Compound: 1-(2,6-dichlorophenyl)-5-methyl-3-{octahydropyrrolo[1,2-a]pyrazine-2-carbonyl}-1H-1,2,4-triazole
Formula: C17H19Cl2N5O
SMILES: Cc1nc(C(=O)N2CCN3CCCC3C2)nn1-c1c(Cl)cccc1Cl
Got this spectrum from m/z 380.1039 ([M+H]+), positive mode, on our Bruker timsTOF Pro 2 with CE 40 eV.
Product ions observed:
> 30 %: 253.9886 [C10H6Cl2N3O+] / 297.0311 [C12H11Cl2N4O+] / 253.0051 [C10H7Cl2N4+] / 337.0625 [C15H15Cl2N4O+]
5–30 %: 255.9920 / 124.1000 [C7H12N2+] / 125.1080 [C7H13N2+] / 362.0940 [C17H18Cl2N5+] / 153.1031 [C8H13N2O+] / 184.9675 / 380.1028 [C17H20Cl2N5O+] / 110.0972 [C7H12N+]
≤ 5 %: 271.9991 / 185.9881 / 135.0925 [C8H11N2+]
Collision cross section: 185.8
